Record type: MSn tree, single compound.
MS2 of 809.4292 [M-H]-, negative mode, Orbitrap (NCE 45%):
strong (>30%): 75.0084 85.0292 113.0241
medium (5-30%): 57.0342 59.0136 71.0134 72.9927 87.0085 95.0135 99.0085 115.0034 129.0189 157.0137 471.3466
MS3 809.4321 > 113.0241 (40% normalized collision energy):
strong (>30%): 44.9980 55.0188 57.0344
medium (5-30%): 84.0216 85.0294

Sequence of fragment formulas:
C42H65O15- -(C37H60O12)-> C5H5O3-
Molecular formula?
C42H66O15
Can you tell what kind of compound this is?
Prenol lipids / Terpene glycosides
SMILES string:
CC1(C)CCC2(C(=O)OC3OC(CO)C(O)C(O)C3O)CCC3(C)C(=CCC4C5(C)CCC(OC6OC(C(=O)O)C(O)C(O)C6O)C(C)(CO)C5CCC43C)C2C1
Compound:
Ilexoside xlviii
